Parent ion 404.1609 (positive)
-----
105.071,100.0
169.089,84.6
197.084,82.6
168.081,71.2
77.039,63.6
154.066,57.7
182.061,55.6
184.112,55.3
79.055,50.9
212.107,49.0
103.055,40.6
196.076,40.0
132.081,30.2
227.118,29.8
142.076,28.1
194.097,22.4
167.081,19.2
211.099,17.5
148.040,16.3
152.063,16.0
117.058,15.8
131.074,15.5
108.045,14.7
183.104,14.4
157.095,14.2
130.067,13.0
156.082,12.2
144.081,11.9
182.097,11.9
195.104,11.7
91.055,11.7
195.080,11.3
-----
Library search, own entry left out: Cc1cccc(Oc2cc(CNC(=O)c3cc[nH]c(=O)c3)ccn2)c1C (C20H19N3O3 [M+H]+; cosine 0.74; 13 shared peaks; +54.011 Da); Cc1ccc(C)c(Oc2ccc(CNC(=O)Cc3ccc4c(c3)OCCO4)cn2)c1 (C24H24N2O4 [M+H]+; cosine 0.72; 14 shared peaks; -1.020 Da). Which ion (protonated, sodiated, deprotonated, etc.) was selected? [M+H]+. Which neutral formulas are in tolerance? C12H26FN5O7S (-0.2 ppm), C17H26ClF4NO3 (-0.3 ppm), C23H21N3O4 (+1.0 ppm); 126 CHNOPSFCl formulas within 10 ppm. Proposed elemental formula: C23H21N3O4. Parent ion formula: C23H22N3O4+. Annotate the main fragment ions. 197.084 C13H11NO+, 169.089 C12H11N+, 105.071 C8H9+. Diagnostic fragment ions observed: 77.039 = phenyl. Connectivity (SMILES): Cc1ccc(C)c(Oc2ccc(CNC(=O)Cn3c(=O)oc4ccccc43)cn2)c1. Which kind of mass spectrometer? Bruker timsTOF Pro 2. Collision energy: 60 eV. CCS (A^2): 200.2.
